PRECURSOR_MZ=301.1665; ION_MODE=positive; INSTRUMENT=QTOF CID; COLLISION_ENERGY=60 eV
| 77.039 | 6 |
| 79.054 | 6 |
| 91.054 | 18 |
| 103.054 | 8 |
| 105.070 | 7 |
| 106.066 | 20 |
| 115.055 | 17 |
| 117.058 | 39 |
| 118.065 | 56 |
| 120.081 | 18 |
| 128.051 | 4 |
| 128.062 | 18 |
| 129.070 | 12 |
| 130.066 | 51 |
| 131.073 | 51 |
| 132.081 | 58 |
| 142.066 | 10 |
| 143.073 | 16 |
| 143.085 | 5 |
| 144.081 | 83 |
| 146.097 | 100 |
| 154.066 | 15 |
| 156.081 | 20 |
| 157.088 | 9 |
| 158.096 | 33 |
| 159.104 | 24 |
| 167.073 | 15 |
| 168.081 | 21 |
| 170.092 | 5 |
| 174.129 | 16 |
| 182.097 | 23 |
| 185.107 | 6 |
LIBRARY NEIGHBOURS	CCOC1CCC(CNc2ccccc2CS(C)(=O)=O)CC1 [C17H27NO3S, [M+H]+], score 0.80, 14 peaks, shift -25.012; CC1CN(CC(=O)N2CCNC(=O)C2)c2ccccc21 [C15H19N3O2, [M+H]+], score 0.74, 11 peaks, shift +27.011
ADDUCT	[M+H]+
FORMULA	C16H20N4O2
GROUPS	carboxylic acid, aniline nitrogen, benzene ring
SMILES	CC1CCCN(Cc2cn(CC(=O)O)nn2)c2ccccc21
